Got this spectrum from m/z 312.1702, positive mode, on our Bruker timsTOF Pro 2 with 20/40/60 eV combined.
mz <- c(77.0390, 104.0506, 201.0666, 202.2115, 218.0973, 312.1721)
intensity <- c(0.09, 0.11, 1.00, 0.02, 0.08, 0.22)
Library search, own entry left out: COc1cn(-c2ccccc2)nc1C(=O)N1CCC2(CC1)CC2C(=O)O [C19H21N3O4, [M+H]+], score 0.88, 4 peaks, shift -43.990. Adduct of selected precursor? [M+H-CH3OH]+. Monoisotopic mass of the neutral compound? 343.1896. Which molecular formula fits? C19H25N3O3. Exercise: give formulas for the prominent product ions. 201.0666 C11H9N2O2+, 77.0390 C6H5+. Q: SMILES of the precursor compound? COc1cn(-c2ccccc2)nc1C(=O)N1CCCC(C)(OC)CC1. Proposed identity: 4-methoxy-1-(4-methoxy-1-phenyl-1H-pyrazole-3-carbonyl)-4-methylazepane.
